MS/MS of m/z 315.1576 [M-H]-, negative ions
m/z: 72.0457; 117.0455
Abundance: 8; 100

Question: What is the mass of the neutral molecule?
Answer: 316.1648
Question: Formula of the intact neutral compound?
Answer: C15H20N6O2
Question: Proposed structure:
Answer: C1N(c2nnnn2-c2ccccc2)CCCC1(O)CC(=O)NC
Question: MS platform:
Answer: Bruker timsTOF Pro 2
Question: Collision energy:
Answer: 40 eV
Question: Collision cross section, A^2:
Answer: 169.7
